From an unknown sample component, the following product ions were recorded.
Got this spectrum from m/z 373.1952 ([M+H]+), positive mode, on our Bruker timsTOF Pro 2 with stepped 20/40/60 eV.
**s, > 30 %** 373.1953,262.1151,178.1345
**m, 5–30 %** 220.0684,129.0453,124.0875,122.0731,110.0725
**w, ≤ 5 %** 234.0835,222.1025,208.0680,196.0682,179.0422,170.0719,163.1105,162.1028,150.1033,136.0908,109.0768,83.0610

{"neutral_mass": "372.1874", "precursor_ion": "C19H23F2N6+", "fragments": "262.1151 C14H14F2N3+, 220.0684 C11H8F2N3+, 178.1345 C10H16N3+, 150.1033 C8H12N3+, 129.0453 C8H5N2+, 124.0875 C6H10N3+, 122.0731 C6H8N3+, 110.0725 C5H8N3+", "formula": "C19H22F2N6", "rdbe": "11", "groups": "aniline nitrogen; benzene ring; piperidine; pyrazole; pyrimidine", "smiles": "Cc1cc(N2CCCC(Nc3nc(C(F)F)nc4ccccc34)C2)n(C)n1"}
